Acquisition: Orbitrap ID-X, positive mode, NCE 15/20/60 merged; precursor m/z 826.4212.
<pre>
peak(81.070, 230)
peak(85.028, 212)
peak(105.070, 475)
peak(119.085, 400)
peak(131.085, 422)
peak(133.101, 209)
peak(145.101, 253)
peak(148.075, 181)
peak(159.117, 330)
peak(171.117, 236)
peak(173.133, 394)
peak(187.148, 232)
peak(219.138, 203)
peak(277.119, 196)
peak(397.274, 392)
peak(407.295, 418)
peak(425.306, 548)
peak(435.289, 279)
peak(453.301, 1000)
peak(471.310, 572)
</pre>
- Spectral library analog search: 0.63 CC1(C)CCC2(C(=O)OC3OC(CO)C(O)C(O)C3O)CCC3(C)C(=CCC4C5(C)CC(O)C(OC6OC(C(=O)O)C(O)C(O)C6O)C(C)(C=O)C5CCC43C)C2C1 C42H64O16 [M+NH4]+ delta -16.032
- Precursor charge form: [M+NH4]+
- Give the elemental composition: C41H60O16
- Which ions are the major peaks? 471.310 C29H43O5+, 453.301 C29H41O4+, 425.306 C28H41O3+, 407.295 C28H39O2+, 173.133 C13H17+, 131.085 C10H11+, 119.085 C9H11+, 105.070 C8H9+
- What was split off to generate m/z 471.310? C12H21NO11
- How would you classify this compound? Steroids and steroid derivatives / Steroidal glycosides
- Any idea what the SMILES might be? C=C1CCC2(C(=O)OC3OC(CO)C(O)C(O)C3O)CCC3(C)C(=CCC4C5(C)CC(O)C(OC6OC(C(=O)O)C(O)C(O)C6O)C(C)(C=O)C5CCC43C)C2C1
